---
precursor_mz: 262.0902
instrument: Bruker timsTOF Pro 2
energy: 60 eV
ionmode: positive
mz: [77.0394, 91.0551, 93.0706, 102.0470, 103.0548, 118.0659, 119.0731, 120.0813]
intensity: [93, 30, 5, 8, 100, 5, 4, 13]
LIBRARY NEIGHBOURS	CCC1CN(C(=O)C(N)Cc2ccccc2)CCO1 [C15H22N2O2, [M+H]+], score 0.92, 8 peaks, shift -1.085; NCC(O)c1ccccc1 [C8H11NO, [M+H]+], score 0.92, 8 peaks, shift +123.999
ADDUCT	[M+H]+
CANDIDATE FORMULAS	C6H17ClFN5OS (+1.1 ppm), C14H15NO2S (+2.2 ppm), C11H14ClF2N3 (-5.8 ppm); 20 CHNOPSFCl formulas within 10 ppm
FORMULA	C14H15NO2S
RDBE	8
NAME	2-(benzenesulfonyl)-2-phenylethan-1-amine
SMILES	O=S(=O)(c1ccccc1)C(CN)c1ccccc1
